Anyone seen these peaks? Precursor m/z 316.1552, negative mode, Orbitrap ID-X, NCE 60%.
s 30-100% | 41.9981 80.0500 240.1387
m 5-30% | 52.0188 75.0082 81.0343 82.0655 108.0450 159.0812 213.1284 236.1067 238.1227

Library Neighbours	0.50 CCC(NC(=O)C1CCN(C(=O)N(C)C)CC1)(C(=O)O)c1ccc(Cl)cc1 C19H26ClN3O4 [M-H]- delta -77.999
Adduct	[M-H]-
Formula	C18H23NO4
Precursor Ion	C18H22NO4-
Smiles	COCC1(C(=O)O)CCN(C(=O)c2ccc3c(c2)CCCC3)C1
